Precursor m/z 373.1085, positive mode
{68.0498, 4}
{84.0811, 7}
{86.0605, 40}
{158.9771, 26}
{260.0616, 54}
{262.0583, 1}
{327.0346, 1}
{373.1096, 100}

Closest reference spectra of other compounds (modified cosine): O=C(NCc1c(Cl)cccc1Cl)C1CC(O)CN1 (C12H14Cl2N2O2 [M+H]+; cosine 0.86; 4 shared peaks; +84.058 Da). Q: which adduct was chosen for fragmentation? [M+H]+. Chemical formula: C17H22Cl2N2O3. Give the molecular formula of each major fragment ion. 260.0616 C12H16Cl2NO+; 158.9771 C7H5Cl2+; 86.0605 C4H8NO+; 84.0811 C5H10N+; 68.0498 C4H6N+. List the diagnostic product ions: 84.0811 = tetrahydropyridinium (piperidine type). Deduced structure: C1(O)CNC(C(=O)N2CCC(OCc3ccc(Cl)c(Cl)c3)CC2)C1. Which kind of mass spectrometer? Bruker timsTOF Pro 2. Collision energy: 20/40/60 eV combined. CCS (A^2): 177.1.
